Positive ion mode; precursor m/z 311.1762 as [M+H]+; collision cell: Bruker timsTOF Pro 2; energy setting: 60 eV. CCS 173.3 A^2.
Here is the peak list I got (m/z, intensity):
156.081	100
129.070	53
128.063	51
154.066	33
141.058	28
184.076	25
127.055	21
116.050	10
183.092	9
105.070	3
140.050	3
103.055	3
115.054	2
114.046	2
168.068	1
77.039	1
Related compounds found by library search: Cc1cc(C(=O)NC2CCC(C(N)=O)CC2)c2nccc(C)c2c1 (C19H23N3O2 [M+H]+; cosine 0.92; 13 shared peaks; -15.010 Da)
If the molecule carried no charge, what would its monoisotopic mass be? 310.1681
Neutral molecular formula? C19H22N2O2
Q: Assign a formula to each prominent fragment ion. 156.081 C11H10N+; 154.066 C11H8N+; 141.058 C10H7N+
Rings/DBs: 10
Propose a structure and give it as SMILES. Cc1cc(C(=O)N2CCOCC3(CC3)C2)c2nccc(C)c2c1
